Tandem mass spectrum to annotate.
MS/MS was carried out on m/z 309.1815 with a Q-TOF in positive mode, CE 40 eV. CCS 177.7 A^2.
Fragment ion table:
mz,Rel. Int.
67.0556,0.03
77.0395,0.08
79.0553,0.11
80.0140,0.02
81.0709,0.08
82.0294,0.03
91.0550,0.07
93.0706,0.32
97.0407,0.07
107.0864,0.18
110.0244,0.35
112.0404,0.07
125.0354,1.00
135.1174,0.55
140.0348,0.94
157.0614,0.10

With [M+H]+ as the ion type, we get M = 309.1815 - 1.0073 = 308.1742.
Mass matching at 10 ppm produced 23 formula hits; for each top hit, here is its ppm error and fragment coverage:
C16H24N2O4 +2.0 ppm, 100%
C14H26F2N2OS +2.7 ppm, 60%
C14H21FN6O -6.0 ppm, 39%
Fragment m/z 125.0354 (C5H5N2O2+) is derivable from C16H24N2O4 only; C14H26F2N2OS lacks the atoms for it.
Formula C16H24N2O4 matches the most product ion signal (+2.0 ppm, 6 rings plus double bonds).
So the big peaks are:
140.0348 C6H6NO3+, loss of C10H19NO
135.1174 C10H15+, loss of C6H10N2O4
125.0354 C5H5N2O2+, loss of C11H20O2
110.0244 C5H4NO2+, loss of C11H21NO2
93.0706 C7H9+, loss of C9H16N2O4
Pieces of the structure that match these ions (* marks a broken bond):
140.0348 *Cc1ocnc1C(=O)OC
110.0244 *Cc1ocnc1C(*)=O
Here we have methyl 5-[(4-cyclohexylbutanamido)methyl]-1,3-oxazole-4-carboxylate, C16H24N2O4, whose SMILES is C1CCCC(CCCC(=O)NCc2ocnc2C(=O)OC)C1.
